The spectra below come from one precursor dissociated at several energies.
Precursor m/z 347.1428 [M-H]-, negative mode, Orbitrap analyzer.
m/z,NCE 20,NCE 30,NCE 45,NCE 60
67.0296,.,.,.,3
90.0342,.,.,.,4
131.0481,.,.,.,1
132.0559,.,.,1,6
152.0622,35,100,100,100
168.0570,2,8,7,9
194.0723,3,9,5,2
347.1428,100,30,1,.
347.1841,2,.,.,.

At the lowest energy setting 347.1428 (C16H17F2N6O-) is the base peak; at the highest, 152.0622 (C7H7FN3-) is.
Q: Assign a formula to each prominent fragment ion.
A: 152.0622 C7H7FN3-
Q: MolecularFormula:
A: C16H18F2N6O
Q: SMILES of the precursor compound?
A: Cc1nc(N2CCN(c3ncnc(C4CC4)c3F)CC2)[nH]c(=O)c1F
